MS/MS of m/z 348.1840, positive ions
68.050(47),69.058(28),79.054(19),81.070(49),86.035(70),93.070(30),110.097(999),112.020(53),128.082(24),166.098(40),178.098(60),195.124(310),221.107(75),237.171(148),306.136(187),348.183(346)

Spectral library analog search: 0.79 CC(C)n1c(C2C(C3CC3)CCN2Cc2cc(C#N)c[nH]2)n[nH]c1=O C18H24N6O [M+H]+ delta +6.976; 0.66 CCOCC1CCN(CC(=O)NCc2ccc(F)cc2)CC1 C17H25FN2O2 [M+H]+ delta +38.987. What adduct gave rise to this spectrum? [M+H]+. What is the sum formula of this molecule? C17H22FN5O2. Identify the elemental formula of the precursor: C17H23FN5O2+. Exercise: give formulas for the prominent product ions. 306.136 C14H17FN5O2+, 195.124 C9H15N4O+, 110.097 C7H12N+. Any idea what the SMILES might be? C1(c2n[nH]c(=O)n2C(C)C)C(C2CC2)CCN1C(=O)c1cc(F)c[nH]1. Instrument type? Bruker timsTOF Pro 2. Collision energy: 20/40/60 eV combined. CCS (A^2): 180.8.
